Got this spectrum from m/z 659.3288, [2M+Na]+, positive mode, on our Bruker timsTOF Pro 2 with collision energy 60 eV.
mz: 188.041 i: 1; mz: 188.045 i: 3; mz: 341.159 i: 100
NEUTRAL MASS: 318.1692
FORMULA: C16H22N4O3
SMILES: CCn1cc(C#N)c(=O)n(CCCNC(=O)C2CCCC2)c1=O
